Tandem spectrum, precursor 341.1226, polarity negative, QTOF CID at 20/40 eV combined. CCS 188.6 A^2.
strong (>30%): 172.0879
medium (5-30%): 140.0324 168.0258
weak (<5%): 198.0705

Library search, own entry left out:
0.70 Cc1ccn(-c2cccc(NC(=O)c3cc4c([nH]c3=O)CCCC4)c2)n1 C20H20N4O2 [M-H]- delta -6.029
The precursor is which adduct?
[M-H]-
Formulas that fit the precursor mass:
C14H28Cl2N2OS (-0.2 ppm), C18H16F2N4O (+1.9 ppm), C11H24FN4O3PS (+2.3 ppm), C14H24F2O5S (-4.0 ppm), C10H20F6N4S (-4.1 ppm); 70 CHNOPSFCl formulas within 10 ppm
Write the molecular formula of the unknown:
C18H16F2N4O
What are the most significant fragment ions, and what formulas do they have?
172.0879 C10H10N3-, 140.0324 C7H4F2N-
What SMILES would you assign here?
Cc1cc(NC(=O)NCc2ccc(F)c(F)c2)nn1-c1ccccc1
